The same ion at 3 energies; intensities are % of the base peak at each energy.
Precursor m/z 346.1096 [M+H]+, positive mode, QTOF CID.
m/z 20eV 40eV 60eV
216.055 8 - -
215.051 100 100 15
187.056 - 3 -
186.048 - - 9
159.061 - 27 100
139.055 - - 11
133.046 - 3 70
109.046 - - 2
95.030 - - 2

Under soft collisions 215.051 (C13H8FO2+) leads; under hard collisions 159.061 (C11H8F+) leads.
{"fragments": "215.051 C13H8FO2+, 159.061 C11H8F+", "formula": "C18H16FNO5", "smiles": "O=C(O)C1COCCN1C(=O)c1ccc(Oc2cccc(F)c2)cc1"}
